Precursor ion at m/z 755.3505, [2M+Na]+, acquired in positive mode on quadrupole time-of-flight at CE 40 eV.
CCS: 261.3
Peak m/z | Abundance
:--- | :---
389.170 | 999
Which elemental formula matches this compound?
C19H22N6O2
MS2 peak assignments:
389.170 C19H22N6NaO2+
What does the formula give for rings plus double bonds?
12
